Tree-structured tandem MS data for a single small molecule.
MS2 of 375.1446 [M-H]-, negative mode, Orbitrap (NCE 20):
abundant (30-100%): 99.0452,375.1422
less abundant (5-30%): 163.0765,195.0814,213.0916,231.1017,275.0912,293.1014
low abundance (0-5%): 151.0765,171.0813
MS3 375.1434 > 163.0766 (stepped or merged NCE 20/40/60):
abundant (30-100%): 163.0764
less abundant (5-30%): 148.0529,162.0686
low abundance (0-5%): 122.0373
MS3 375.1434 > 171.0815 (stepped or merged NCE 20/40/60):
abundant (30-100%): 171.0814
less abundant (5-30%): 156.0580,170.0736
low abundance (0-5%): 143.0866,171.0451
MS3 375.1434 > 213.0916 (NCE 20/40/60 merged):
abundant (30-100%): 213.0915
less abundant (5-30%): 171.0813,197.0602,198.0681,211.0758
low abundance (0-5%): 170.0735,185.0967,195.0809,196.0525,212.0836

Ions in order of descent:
C20H23O7- -(C8H12O6)-> C12H11O-
C20H23O7- -(C6H10O5)-> C14H13O2-
Q: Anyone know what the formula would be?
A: C20H24O7
Q: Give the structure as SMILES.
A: C=C1C(=O)CC2OC2(C)CC2OC(=O)C(=C)C2C(O)C1OC(=O)C(C)=CC
